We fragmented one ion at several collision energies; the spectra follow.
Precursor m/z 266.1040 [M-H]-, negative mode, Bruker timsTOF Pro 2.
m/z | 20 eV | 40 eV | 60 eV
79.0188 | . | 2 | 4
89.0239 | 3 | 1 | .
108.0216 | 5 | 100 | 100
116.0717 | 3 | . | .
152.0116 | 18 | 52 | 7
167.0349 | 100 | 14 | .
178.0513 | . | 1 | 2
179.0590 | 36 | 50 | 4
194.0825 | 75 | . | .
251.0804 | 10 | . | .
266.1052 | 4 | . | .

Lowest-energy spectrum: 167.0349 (C8H7O4-) on top. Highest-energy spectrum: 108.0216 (C6H4O2-) on top.
FRAGMENTS: 194.0825 C10H12NO3-, 179.0590 C9H9NO3-, 167.0349 C8H7O4-, 152.0116 C7H4O4-, 108.0216 C6H4O2-
FORMULA: C13H17NO5
SMILES: CCNC(=O)C(C)OC(=O)c1cc(OC)ccc1O
